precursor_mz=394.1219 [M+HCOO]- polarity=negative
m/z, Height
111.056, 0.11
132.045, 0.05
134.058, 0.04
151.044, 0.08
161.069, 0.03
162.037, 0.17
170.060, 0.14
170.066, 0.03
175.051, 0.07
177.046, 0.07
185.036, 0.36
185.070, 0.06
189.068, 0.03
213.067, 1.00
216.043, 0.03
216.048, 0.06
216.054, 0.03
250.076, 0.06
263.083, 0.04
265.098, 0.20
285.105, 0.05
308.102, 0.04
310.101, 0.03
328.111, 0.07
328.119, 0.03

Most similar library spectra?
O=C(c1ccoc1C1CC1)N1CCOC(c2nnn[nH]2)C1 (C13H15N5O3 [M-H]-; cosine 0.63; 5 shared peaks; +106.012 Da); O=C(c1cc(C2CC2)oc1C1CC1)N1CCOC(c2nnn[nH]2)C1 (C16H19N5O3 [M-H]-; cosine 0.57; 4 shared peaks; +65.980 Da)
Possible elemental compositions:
C17H17F2N3O3 (-0.3 ppm), C15H19F4N3S (+0.3 ppm), C11H26Cl2FN5S (-9.5 ppm); 80 CHNOPSFCl formulas within 10 ppm
Molecular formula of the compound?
C17H17F2N3O3
Annotated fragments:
328.111 C17H15FN3O3-, 285.105 C16H14FN2O2-, 265.098 C16H13N2O2-, 213.067 C12H9N2O2-, 175.051 C9H7N2O2-, 170.060 C11H8NO-, 151.044 C8H6FNO-, 111.056 C5H7N2O-
Top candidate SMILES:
NC(=O)C1CC(F)CN1C(=O)CCc1ncc(-c2ccccc2F)o1
Instrument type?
Bruker timsTOF Pro 2
Energy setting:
40 eV
Collision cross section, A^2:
187.3
